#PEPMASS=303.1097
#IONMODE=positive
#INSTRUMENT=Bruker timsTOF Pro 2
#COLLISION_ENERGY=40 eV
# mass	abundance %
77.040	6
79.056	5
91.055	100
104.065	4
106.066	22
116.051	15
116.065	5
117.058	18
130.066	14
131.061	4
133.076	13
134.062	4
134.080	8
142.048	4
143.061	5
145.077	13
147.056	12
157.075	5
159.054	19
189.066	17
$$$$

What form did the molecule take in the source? [M+H]+
Neutral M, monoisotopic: 302.1015
Which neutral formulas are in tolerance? C17H13F3N2 (-2.2 ppm), C14H14N4O4 (+3.0 ppm), C12H22ClF2O2P (+3.4 ppm), C14H15ClN6 (-7.4 ppm); 49 CHNOPSFCl formulas within 10 ppm
Chemical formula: C14H14N4O4
Note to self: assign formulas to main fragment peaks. 159.054 C9H7N2O+, 145.077 C9H9N2+, 133.076 C8H9N2+, 91.055 C7H7+, 77.040 C6H5+
Key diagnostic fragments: 91.055 = benzyl/tropylium; 77.040 = phenyl
Number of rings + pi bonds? 10
Inferred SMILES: COCc1nn(Cc2nc(Cc3ccccc3)no2)c(=O)o1
